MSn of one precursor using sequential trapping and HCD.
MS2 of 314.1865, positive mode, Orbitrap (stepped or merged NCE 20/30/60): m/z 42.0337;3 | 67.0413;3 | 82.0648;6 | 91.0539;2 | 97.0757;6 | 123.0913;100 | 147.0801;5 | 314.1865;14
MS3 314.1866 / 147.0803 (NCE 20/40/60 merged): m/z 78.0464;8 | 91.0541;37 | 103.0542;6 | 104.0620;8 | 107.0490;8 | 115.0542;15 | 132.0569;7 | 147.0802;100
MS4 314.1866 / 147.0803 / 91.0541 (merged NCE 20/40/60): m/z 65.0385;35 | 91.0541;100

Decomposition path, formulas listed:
C18H24N3O2+, minus C8H13N3O gives C10H11O+, minus C3H4O gives C7H7+
Adduct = [M+H]+
Formula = C18H23N3O2
Smiles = COc1ccc2c(c1)C(C(=O)NC(C)c1cn(C)nc1C)CC2
